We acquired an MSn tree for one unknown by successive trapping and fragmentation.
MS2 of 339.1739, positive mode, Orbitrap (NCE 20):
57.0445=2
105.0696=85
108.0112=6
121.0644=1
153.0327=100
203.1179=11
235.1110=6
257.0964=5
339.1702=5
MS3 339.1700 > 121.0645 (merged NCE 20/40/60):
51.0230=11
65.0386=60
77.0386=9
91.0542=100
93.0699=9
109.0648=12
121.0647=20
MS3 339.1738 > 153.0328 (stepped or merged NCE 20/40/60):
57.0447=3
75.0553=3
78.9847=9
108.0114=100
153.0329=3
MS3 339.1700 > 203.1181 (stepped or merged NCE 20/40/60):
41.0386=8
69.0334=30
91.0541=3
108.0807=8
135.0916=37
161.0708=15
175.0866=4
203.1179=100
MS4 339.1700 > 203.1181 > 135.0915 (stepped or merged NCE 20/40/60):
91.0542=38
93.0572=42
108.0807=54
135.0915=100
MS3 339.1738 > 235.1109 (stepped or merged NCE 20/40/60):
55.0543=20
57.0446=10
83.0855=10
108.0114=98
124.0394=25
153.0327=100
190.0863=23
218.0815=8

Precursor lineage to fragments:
C17H27N2O3S+ -(C9H18N2O2S)-> C8H9O+
C17H27N2O3S+ -(C14H18)-> C3H9N2O3S+
C17H27N2O3S+ -(C5H12O2S)-> C12H15N2O+ -(C4H4O)-> C8H11N2+
C17H27N2O3S+ -(C8H8)-> C9H19N2O3S+
1. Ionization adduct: [M+H]+
2. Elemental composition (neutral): C17H26N2O3S
3. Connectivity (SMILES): CC(NC(=O)CN(C1CCCCC1)S(C)(=O)=O)c1ccccc1
